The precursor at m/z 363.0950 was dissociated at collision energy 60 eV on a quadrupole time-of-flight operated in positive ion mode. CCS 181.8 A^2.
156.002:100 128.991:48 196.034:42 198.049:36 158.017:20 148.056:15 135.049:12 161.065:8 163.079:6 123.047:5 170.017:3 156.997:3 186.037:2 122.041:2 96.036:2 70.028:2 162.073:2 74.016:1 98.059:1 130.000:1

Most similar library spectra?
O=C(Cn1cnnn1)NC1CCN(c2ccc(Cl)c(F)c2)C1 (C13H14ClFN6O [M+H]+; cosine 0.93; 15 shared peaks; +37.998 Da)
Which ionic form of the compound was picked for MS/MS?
[M+H]+
MolecularFormula:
C15H20ClFN2O3S
Q: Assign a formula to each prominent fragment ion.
198.049 C10H10ClFN+; 196.034 C10H8ClFN+; 158.017 C7H6ClFN+; 156.002 C7H4ClFN+; 148.056 C9H7FN+
Annotation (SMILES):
CC(C)S(=O)(=O)CC(=O)NC1CCN(c2ccc(F)c(Cl)c2)C1
